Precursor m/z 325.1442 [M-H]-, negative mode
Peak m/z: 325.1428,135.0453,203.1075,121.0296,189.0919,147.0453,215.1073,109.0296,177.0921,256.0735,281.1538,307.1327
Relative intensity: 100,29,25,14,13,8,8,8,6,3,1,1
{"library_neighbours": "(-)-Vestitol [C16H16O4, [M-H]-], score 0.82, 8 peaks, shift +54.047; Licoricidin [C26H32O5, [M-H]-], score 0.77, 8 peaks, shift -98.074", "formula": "C20H22O4", "rdbe": "10", "class": "Isoflavans", "smiles": "CC(C)=CCc1c(O)ccc2c1OCC(c1ccc(O)cc1O)C2", "name": "Preglabridin", "instrument": "Orbitrap ID-X", "collision_energy": "NCE 20%"}
